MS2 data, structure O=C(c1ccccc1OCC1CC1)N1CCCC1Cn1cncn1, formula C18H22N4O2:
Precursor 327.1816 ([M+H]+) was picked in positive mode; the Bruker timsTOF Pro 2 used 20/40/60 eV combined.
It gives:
mz,intensity,formula
84.0817,18,C5H10N+
91.0553,2,C7H7+
93.0344,4,C6H5O+
121.0292,34,C7H5O2+
133.0292,3,C8H5O2+
147.0812,2,C10H11O+
153.1139,2,C7H13N4+
175.0759,5,C11H11O2+
204.1027,100,C12H14NO2+
258.1495,47,C16H20NO2+
273.1352,4,C14H17N4O2+
327.1825,3,C18H23N4O2+
CCS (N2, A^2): 175.9
